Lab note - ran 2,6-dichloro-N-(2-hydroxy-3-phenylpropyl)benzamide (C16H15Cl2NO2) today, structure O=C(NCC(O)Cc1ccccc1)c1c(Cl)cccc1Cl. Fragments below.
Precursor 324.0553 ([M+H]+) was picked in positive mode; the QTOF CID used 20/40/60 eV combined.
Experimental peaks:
mz=306.046 int=18 (C16H14Cl2NO+)
mz=172.956 int=100 (C7H3Cl2O+)
mz=144.961 int=30 (C6H3Cl2+)
mz=117.070 int=80 (C9H9+)
mz=115.055 int=24 (C9H7+)
mz=108.984 int=16 (C6H2Cl+)
mz=91.055 int=17 (C7H7+)
CCS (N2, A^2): 170.1
